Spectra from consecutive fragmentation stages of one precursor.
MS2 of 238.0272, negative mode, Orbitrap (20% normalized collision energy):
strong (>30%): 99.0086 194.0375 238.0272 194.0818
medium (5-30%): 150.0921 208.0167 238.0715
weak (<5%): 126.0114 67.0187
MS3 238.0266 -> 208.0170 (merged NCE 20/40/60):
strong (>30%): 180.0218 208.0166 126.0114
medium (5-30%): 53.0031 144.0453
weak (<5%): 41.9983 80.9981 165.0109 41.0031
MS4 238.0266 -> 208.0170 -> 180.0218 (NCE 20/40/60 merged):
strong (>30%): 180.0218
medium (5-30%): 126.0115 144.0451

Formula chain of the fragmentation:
C11H9ClNO3- -(CH2O)-> C10H7ClNO2- -(CO)-> C9H7ClNO-
How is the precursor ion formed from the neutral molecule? [M-H]-
Which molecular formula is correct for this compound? C11H10ClNO3
Write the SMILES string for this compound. O=C(O)C1CC(=O)N(c2cccc(Cl)c2)C1
